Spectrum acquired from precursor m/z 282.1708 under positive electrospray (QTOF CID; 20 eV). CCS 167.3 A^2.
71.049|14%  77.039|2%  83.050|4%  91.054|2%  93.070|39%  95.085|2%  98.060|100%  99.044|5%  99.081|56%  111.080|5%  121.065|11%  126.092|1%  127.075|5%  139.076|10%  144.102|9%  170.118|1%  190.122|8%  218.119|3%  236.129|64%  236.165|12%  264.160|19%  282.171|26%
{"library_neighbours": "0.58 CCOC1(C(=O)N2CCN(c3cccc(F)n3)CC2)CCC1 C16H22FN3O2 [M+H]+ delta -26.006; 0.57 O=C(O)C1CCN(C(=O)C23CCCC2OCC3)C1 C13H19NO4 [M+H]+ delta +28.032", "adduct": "[M+H]+", "candidate_formulas": "C15H23NO4 (+2.9 ppm), C9H24N5O3P (+6.6 ppm), C10H21F2N5O2 (-10.0 ppm); 14 CHNOPSFCl formulas within 10 ppm", "formula": "C15H23NO4", "fragments": "236.129 C13H18NO3+, 99.081 C6H11O+, 98.060 C5H8NO+", "smiles": "CCOC1(C(=O)NC2CC3CC(C(=O)O)CC32)CCC1"}
